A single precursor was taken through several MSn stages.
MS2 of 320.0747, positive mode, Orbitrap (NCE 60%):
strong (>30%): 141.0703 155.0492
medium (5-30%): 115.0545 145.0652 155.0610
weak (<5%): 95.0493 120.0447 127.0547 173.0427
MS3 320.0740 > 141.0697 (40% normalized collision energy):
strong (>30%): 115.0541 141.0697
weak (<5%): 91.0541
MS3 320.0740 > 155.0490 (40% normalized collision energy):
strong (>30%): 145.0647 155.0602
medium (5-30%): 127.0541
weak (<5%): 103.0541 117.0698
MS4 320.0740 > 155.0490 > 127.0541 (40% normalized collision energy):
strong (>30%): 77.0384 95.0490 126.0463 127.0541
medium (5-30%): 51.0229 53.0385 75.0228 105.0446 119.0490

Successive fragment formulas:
C19H14NO2S+ -(C8H5NO2S)-> C11H9+
C19H14NO2S+ -(C8H7NOS)-> C11H7O+ -(CO)-> C10H7+
What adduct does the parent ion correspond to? [M+H]+
Composition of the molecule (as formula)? C19H13NO2S
Structure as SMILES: c1cccc2ccc(C(=O)CSc3nc4ccccc4o3)cc12
